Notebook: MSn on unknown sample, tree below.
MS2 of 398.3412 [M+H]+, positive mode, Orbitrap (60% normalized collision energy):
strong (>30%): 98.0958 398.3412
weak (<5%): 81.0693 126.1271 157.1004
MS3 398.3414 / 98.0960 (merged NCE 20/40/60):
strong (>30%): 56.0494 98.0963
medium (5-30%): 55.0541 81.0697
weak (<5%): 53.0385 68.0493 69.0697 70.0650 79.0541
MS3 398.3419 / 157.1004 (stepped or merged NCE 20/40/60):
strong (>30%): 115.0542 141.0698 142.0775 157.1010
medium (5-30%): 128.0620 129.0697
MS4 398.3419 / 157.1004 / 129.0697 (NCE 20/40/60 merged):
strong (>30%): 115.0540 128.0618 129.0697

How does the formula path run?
C27H44NO+, minus C21H32O gives C6H12N+
C27H44NO+, minus C15H31NO gives C12H13+, minus C2H4 gives C10H9+
{"formula": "C27H43NO", "class": "Lipids and lipid-like molecules / Steroids and steroid derivatives", "smiles": "CC1CCC2C(C)C3C(CC4C5CC=C6CC(O)CCC6(C)C5CCC43C)N2C1", "name": "Solanidine"}
